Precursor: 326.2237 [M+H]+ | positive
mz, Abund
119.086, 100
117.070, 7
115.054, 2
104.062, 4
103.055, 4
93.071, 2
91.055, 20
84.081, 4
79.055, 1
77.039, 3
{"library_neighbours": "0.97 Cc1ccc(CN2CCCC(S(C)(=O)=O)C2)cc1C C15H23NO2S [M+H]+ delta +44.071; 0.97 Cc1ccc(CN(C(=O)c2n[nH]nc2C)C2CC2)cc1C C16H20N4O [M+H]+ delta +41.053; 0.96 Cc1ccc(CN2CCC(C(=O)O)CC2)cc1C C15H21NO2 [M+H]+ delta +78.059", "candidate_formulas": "C20H27N3O (+3.1 ppm), C12H31N5O3S (+5.1 ppm), C16H33ClFNO2 (-6.0 ppm), C15H27F4N3 (+7.1 ppm), C17H31N3OS (-7.3 ppm); 15 CHNOPSFCl formulas within 10 ppm", "formula": "C20H27N3O", "diagnostic_ions": "91.055 = benzyl/tropylium, 77.039 = phenyl", "rdbe": "9", "groups": "amide, benzene ring, pyrrolidine, imidazole", "smiles": "Cc1ccc(CCC(=O)N2CCCC2Cn2ccnc2C)c(C)c1", "instrument": "Bruker timsTOF Pro 2", "collision_energy": "60 eV", "ccs": "170.9"}
